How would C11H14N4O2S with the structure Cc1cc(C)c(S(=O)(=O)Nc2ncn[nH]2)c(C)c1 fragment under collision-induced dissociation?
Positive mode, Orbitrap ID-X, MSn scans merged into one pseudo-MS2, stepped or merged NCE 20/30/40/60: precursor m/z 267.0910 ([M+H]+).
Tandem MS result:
267.0911 (63%) <C11H15N4O2S+> | 147.0917 (20%) | 146.9972 (16%) <C2H3N4O2S+> | 137.0961 (46%) | 122.0726 (14%) | 119.0855 (100%) <C9H11+> | 117.0697 (14%) <C9H9+> | 107.0492 (14%) | 105.0697 (15%) <C8H9+> | 95.0491 (15%) | 91.0541 (57%) | 65.0385 (15%)
